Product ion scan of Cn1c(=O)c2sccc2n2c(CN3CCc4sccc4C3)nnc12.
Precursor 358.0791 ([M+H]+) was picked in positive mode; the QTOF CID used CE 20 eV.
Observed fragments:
152.053 (100) "C8H10NS+"
154.048 (6)
219.035 (6) "C9H7N4OS+"
358.080 (7) "C16H16N5OS2+"
Collision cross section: 184.1
